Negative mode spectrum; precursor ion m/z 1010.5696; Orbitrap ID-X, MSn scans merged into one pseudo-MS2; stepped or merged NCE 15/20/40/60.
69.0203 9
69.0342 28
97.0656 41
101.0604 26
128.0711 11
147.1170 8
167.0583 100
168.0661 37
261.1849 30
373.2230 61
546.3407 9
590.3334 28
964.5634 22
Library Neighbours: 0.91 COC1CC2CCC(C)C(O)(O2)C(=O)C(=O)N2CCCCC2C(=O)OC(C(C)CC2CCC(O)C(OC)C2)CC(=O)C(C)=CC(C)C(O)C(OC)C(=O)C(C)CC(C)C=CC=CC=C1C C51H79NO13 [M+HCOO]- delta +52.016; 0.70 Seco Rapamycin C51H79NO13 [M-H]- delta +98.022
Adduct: [M+HCOO]-
Formula: C52H79N5O12
Fragments: 964.5634 C52H78N5O12-; 69.0203 CHN4-
Name: 42-(2-Tetrazolyl)rapamycin
Smiles: COC1CC2CCC(C)C(O)(O2)C(=O)C(=O)N2CCCCC2C(=O)OC(C(C)CC2CCC(n3ncnn3)C(OC)C2)CC(=O)C(C)C=C(C)C(O)C(OC)C(=O)C(C)CC(C)C=CC=CC=C1C
